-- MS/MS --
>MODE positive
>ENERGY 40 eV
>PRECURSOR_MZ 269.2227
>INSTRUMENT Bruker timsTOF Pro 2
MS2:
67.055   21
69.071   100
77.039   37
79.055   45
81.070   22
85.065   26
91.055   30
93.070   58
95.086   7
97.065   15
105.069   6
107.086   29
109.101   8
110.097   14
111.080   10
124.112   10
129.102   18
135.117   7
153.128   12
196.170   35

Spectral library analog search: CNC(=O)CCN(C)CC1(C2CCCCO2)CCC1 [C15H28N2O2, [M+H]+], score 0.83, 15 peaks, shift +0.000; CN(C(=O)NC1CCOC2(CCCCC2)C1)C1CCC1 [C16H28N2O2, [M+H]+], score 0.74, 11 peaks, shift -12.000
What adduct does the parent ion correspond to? [M+H]+
Which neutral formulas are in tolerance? C15H28N2O2 (+1.3 ppm), C8H25FN8O (+7.0 ppm)
Assigned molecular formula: C15H28N2O2
To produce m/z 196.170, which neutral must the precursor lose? C3H7NO
Annotation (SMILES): CCNC(=O)CN(C)CC1(C2CCCCO2)CCC1
